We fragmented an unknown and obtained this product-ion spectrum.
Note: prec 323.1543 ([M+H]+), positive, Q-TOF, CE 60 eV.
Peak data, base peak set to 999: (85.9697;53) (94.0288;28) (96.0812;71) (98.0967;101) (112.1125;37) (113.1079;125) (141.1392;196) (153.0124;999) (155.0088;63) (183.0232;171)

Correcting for [M+H]+, the parent compound comes out at 323.1543 - 1.0073 = 322.1470 Da.
Considering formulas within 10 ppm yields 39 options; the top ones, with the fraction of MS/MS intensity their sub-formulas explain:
C23H18N2 +0.1 ppm, 38%
C15H19F5N2 +0.6 ppm, 38%
C15H22N4O2S +2.1 ppm, 97%
C14H24ClFN2O3 +3.3 ppm, 92%
C10H23ClN8S +4.8 ppm, 83%
Fragment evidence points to C15H22N4O2S; deviation +2.1 ppm, 7 rings plus double bonds.
The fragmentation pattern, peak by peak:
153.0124 C6H5N2OS+, loss of C9H18N2O
141.1392 C8H17N2+, loss of C7H6N2O2S
113.1079 C6H13N2+, loss of C9H10N2O2S
98.0967 C6H12N+, loss of C9H11N3O2S
96.0812 C6H10N+, loss of C9H13N3O2S
Matched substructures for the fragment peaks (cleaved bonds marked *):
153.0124 *Nc1nc2c(s1)COCC2
141.1392 *N1CCC2CCC(C1)N2C
Solution: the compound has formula C15H22N4O2S and SMILES CN1C2CCC1CN(C(=O)Nc1nc3c(s1)COCC3)CC2.
